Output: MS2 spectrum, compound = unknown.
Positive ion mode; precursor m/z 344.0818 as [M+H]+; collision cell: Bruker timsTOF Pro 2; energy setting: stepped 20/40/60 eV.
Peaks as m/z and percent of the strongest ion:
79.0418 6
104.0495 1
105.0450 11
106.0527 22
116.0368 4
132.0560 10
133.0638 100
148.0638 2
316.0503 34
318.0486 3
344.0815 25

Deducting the [M+H]+ adduct from the precursor gives 344.0818 - 1.0073 = 343.0745 Da.
94 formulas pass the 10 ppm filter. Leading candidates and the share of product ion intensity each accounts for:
C23H9N3O -0.1 ppm, 98%
C15H10F5N3O +0.4 ppm, 98%
C16H19Cl2NO3 +0.9 ppm, 98%
C15H11ClFN7 -0.9 ppm, 98%
C15H13N5O3S +1.8 ppm, 98%
Equally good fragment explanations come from C15H13N5O3S and C23H9N3O. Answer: C15H13N5O3S, with +1.8 ppm error and RDBE 12.
MS2 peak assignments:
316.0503 C13H10N5O3S+, loss of ethylene (C2H4)
132.0560 C7H6N3+, loss of C8H8N2O3S
116.0368 C7H4N2+, loss of C8H10N3O3S
106.0527 C6H6N2+, loss of C9H8N3O3S
105.0450 C6H5N2+, loss of C9H9N3O3S
Substructures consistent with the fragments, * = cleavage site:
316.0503 *c1noc2ncc(S(=O)(=O)Nc3cccc4[nH]ncc34)cc12
132.0560 *Nc1cccc2[nH]ncc12
116.0368 *c1cccc2[nH]ncc12
The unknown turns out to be 3-ethyl-N-(1H-indazol-4-yl)-[1,2]oxazolo[5,4-b]pyridine-5-sulfonamide; its formula is C15H13N5O3S and its SMILES is CCc1noc2ncc(S(=O)(=O)Nc3cccc4[nH]ncc34)cc12.
